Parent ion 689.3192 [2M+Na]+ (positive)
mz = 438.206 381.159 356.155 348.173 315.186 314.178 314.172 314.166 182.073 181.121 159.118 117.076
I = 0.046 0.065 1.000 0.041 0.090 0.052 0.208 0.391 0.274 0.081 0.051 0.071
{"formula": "C18H21F2N3O", "precursor_ion": "C36H42F4N6NaO2+", "groups": "amide, benzene ring, pyrrolidine, pyrazole", "smiles": "CC1CC(c2ccccc2)C(C)N1C(=O)c1ccnn1CC(F)F", "name": "1-(2,2-difluoroethyl)-5-(2,5-dimethyl-3-phenylpyrrolidine-1-carbonyl)-1H-pyrazole", "instrument": "Bruker timsTOF Pro 2", "collision_energy": "60 eV", "ccs": "254.5"}
